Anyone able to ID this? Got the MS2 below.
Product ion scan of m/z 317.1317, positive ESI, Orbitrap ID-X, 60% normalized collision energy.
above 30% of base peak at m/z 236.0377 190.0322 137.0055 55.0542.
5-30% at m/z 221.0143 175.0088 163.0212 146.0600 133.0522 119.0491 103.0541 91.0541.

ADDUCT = [M+H]+
NEUTRAL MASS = 316.1245
PRECURSOR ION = C17H21N2O2S+
FRAGMENTS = 190.0322 C10H8NOS+, 91.0541 C7H7+, 55.0542 C4H7+
FORMULA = C17H20N2O2S
RDBE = 9
GROUPS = amide, methoxy, benzene ring, thiazole
SMILES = COc1ccccc1-c1nc(C(=O)NC2CCCCC2)cs1
